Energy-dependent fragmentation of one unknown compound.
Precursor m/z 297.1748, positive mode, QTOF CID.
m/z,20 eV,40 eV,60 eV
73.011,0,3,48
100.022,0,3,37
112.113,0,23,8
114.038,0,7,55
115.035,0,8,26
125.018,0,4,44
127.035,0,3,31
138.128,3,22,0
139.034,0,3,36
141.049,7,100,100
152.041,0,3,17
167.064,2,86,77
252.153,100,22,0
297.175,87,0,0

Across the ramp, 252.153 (C13H22N3S+) is the base peak at the low end and 141.049 (C6H9N2S+) at the high end.
{"adduct": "[M+H]+", "fragments": "252.153 C13H22N3S+, 167.064 C8H11N2S+, 152.041 C7H8N2S+, 141.049 C6H9N2S+, 139.034 C6H7N2S+, 138.128 C9H16N+, 127.035 C5H7N2S+, 125.018 C5H5N2S+", "formula": "C14H24N4OS", "smiles": "CCCCC(C(N)=O)N1CCN(c2nc(C)cs2)CC1"}
